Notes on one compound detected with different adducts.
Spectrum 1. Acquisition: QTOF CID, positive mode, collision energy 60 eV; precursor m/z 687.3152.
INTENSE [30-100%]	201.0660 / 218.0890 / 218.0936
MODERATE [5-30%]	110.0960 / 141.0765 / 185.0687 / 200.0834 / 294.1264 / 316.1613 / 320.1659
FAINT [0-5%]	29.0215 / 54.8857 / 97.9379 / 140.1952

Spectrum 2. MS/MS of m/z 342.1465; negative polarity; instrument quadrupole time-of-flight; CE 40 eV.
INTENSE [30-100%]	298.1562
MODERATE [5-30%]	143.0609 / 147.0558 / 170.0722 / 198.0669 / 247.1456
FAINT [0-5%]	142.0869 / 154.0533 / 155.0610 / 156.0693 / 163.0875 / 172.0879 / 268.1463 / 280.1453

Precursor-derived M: 343.1540 from 687.3152 as [2M+H]+, 343.1538 from 342.1465 as [M-H]-.
Formula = C18H21N3O4
Fragments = from the [M-H]- precursor, 298.1562 C17H20N3O2-, 268.1463 C16H18N3O-, 198.0669 C11H8N3O-, 170.0722 C10H8N3-, 143.0609 C9H7N2-
Smiles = O=C(CC1CCCCO1)NCc1cccc(-n2ccc(C(=O)O)n2)c1
